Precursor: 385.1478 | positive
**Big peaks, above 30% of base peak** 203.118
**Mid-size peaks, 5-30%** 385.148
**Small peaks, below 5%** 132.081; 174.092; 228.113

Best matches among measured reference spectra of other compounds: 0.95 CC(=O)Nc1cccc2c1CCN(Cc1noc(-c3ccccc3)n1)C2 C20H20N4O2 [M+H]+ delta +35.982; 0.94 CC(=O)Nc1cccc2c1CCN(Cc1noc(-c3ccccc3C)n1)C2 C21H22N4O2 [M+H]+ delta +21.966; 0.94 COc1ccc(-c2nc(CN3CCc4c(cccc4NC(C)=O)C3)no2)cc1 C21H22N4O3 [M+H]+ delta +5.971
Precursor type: [M+H]+
Formula: C20H18F2N4O2
Main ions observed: 203.118 C12H15N2O+; 174.092 C11H12NO+
Top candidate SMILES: CC(=O)Nc1cccc2c1CCN(Cc1noc(-c3ccc(F)cc3F)n1)C2
Instrument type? Bruker timsTOF Pro 2
Energy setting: 20 eV
CCS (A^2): 193.2
